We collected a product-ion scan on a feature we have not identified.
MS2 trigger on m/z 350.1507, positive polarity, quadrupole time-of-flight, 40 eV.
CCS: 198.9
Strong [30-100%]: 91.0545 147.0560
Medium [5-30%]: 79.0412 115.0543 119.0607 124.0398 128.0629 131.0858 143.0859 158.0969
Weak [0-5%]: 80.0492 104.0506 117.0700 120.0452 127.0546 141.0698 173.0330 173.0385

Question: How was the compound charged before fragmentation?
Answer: [M+H]+
Question: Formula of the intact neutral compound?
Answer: C20H19N3O3
Question: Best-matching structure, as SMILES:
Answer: O=C(c1cc(-c2ccncc2)on1)N1CCC(CO)(c2ccccc2)C1
